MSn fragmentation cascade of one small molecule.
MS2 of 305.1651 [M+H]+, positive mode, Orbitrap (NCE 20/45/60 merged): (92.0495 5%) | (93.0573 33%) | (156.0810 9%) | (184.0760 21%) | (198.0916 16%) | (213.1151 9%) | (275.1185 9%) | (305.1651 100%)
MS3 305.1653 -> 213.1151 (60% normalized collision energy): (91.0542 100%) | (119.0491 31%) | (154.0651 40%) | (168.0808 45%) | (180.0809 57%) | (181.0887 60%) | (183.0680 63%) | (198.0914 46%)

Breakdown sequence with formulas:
C20H21N2O+ -(C6H6N)-> C14H15NO+
{"formula": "C20H20N2O", "smiles": "C(=C1CC(CC)CC(=Cc2cccnc2)C1=O)c1cccnc1"}
